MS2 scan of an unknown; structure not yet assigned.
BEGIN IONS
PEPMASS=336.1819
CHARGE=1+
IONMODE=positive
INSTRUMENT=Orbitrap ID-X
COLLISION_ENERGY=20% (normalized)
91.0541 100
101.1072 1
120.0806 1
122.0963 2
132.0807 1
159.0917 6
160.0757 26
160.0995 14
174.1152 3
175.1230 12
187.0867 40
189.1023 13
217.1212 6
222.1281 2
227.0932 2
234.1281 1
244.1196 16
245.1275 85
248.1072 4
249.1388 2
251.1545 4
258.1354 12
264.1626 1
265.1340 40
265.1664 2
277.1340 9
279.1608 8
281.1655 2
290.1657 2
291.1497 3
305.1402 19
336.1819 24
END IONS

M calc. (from [M+H]+): 336.1819 - 1.0073 = 335.1746 Da
Tolerance 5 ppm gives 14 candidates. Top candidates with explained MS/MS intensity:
C19H21N5O 0.0 ppm, 100%
C11H23ClFN9 -0.8 ppm, 85%
C16H22FN5O2 -3.4 ppm, 97%
In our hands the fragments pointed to C19H21N5O: 0.0 ppm, RDBE 12.
Interpreting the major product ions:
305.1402 C18H17N4O+, loss of methylamine (CH5N)
258.1354 C13H16N5O+, loss of benzene (C6H6)
245.1275 C12H15N5O+, loss of C7H7
244.1196 C12H14N5O+, loss of toluene (C7H8)
91.0541 C7H7+, loss of C12H15N5O; benzyl/tropylium
Answer: C19H21N5O, Cc1ccc(Nc2n[nH]nc2C(=O)N(C)Cc2ccccc2)cc1C
